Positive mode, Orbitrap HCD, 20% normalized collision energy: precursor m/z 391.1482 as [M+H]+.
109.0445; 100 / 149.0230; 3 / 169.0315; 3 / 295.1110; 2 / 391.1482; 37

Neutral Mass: 390.1413
Formula: C20H23FN2O3S
Precursor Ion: C20H24FN2O3S+
Diagnostic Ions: 109.0445 = fluorobenzyl
Smiles: Cc1ccc(S(=O)(=O)NCC2CC(=O)N(Cc3ccc(F)cc3)C2)c(C)c1
